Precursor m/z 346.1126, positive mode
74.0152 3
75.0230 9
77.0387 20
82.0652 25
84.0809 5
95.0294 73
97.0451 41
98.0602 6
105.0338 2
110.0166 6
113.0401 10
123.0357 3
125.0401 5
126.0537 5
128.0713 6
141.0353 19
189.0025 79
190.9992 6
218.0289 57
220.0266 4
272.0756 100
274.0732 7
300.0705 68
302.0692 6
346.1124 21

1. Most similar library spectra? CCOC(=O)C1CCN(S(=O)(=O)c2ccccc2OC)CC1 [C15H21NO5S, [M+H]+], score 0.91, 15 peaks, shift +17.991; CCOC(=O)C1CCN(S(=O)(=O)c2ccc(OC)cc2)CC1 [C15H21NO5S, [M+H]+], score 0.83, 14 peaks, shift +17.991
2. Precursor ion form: [M+H]+
3. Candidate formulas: C10H19Cl2F2N7 (+1.8 ppm), C15H20FNO5S (+2.0 ppm), C13H17F2N5O2S (-5.2 ppm), C10H23N3O6S2 (+7.2 ppm), C11H13F6N5O (+8.4 ppm); 73 CHNOPSFCl formulas within 10 ppm
4. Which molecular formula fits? C15H20FNO5S
5. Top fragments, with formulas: 300.0705 C13H15FNO4S+, 272.0756 C12H15FNO3S+, 218.0289 C8H9FNO3S+, 189.0025 C7H6FO3S+, 97.0451 C6H6F+, 95.0294 C6H4F+, 82.0652 C5H8N+, 77.0387 C6H5+
6. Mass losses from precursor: C2H6O (ethanol) to 300.0705
7. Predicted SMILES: S(=O)(=O)(c1cc(F)ccc1OC)N1CCC(C(=O)OCC)CC1
8. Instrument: Bruker timsTOF Pro 2
9. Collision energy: 20/40/60 eV combined
10. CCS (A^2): 170.2
